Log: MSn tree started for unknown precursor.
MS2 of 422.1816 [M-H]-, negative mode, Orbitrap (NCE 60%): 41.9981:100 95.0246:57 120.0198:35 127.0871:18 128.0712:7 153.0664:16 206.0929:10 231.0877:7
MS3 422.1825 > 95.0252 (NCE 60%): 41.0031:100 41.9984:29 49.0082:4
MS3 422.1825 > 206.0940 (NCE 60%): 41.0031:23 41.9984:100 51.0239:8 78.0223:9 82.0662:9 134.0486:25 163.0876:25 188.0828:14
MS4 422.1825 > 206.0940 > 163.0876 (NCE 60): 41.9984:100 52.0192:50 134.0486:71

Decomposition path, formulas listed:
C22H24N5O4- -(C18H21N3O3)-> C4H3N2O-
C22H24N5O4- -(C12H12N2O2)-> C10H12N3O2- -(CHNO)-> C9H11N2O-
FORMULA	C22H25N5O4
SMILES	CC(=O)N1CCC(NC(=O)C2CCCCN2C(=O)c2ccc(=O)[nH]n2)c2ccccc21
